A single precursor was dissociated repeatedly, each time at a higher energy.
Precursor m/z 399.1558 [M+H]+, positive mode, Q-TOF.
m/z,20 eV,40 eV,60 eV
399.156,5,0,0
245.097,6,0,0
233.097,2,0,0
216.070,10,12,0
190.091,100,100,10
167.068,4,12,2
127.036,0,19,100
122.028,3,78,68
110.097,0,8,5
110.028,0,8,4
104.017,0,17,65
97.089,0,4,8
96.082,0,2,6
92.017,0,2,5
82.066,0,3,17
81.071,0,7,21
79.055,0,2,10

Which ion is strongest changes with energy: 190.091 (C8H16NO2S+) at the low end, 127.036 (C7H5F2+) at the high end.
formula: C19H24F2N2O3S
smiles: c1(C2CC2CNC(=O)N2CCC3(CCC3)S(=O)(=O)CC2)c(F)cccc1F
